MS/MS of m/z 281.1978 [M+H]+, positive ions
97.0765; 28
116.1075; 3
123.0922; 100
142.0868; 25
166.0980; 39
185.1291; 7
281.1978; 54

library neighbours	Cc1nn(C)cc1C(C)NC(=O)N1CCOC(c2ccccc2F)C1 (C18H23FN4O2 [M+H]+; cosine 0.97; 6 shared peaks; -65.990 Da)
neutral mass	280.1899
candidate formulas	C14H24N4O2 (+2.1 ppm), C13H29ClN2O2 (-4.4 ppm), C9H25ClN8 (+5.2 ppm), C13H28O6 (+6.9 ppm), C11H28N4O2S (-9.9 ppm); 7 CHNOPSFCl formulas within 10 ppm
formula	C14H24N4O2
precursor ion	C14H25N4O2+
fragments	185.1291 C9H17N2O2+, 166.0980 C8H12N3O+, 142.0868 C7H12NO2+, 123.0922 C7H11N2+, 97.0765 C5H9N2+
smiles	Cc1c(C(C)NC(=O)N2CC(C)OC(C)C2)cnn1C
instrument	Bruker timsTOF Pro 2
collision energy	20 eV
ccs	176.6
